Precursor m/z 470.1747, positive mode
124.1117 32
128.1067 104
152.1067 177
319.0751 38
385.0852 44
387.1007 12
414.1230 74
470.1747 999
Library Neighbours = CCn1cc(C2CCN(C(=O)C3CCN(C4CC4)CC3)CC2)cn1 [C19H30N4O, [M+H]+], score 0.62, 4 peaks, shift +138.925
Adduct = [M+H]+
Neutral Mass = 469.1681
Formula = C24H25ClFN5O2
Fragments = 152.1067 C9H14NO+; 124.1117 C8H14N+
Class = Diazanaphthalenes / Benzodiazines
Smiles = COc1cc2ncnc(Nc3ccc(F)c(Cl)c3)c2cc1NC(=O)C=CCN1CCCCC1
Name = Dacomitinib
Instrument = Orbitrap ID-X
Collision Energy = NCE 20%
